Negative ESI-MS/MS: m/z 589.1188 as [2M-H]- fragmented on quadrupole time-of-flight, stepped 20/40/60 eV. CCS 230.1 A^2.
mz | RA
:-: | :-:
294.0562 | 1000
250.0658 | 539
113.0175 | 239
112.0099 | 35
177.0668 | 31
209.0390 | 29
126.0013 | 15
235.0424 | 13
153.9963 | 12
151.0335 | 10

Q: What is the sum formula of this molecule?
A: C12H13N3O4S
Q: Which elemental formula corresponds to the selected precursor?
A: C24H25N6O8S2-
Q: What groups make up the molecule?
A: carboxylic acid, amide, thiazole
Q: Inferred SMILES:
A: CCc1noc(C)c1C(=O)NCc1nc(C(=O)O)cs1
Q: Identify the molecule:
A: 2-{[(3-ethyl-5-methyl-1,2-oxazol-4-yl)formamido]methyl}-1,3-thiazole-4-carboxylic acid
